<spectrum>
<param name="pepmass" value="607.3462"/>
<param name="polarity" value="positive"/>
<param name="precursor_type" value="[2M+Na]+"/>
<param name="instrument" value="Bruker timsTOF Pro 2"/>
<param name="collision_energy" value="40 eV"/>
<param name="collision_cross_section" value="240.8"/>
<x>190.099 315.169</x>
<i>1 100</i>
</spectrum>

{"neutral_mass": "292.1787", "formula": "C16H24N2O3"}
